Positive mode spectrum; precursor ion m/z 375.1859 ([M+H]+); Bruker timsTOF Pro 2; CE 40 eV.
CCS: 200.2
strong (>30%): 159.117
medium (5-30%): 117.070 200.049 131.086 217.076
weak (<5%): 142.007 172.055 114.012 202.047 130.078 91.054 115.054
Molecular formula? C19H26N4O2S
Can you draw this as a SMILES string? O(C)CCn1cnnc1SCC(=O)NC(C)c1ccc2c(c1)CCCC2
